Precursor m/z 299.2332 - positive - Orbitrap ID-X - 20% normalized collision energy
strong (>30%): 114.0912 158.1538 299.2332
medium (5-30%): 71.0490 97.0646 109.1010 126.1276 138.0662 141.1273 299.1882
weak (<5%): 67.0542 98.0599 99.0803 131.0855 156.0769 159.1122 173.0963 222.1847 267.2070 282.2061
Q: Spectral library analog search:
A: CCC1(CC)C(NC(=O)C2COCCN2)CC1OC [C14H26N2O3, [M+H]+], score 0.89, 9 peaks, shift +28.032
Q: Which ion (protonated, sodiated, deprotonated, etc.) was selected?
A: [M+H]+
Q: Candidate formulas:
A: C16H30N2O3 (+0.9 ppm)
Q: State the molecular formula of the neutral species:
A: C16H30N2O3
Q: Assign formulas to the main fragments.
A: 158.1538 C9H20NO+, 141.1273 C9H17O+, 126.1276 C8H16N+, 114.0912 C6H12NO+, 109.1010 C8H13+
Q: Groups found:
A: amide; methoxy; primary amine
Q: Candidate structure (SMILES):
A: CCC1(CC)C(NC(=O)C(N)C2CCOCC2)CC1OC
